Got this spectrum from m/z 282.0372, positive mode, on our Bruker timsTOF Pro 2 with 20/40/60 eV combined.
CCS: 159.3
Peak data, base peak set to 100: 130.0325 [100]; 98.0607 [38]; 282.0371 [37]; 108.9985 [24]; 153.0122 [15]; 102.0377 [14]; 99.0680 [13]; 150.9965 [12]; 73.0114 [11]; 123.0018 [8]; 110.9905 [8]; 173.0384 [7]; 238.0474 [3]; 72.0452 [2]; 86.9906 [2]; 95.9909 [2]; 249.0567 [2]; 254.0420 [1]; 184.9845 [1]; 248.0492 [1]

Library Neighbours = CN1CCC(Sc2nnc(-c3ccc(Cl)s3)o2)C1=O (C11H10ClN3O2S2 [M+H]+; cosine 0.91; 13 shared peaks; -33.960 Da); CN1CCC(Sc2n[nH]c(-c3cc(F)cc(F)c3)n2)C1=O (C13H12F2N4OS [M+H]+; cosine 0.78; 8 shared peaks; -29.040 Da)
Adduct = [M+H]+
Formula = C11H11N3O2S2
Smiles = CN1CCC(Sc2nnc(-c3cccs3)o2)C1=O
